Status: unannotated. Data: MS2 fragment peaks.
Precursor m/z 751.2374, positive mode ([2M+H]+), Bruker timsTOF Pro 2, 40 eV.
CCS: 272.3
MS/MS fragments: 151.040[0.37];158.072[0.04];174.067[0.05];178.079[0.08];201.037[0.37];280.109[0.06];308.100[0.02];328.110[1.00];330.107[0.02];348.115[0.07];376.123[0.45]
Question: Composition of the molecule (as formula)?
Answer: C17H15F2N5O3
Question: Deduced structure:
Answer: COc1ccc(C(=O)Nc2cc(-n3cnnn3)ccc2C)c(OC(F)F)c1
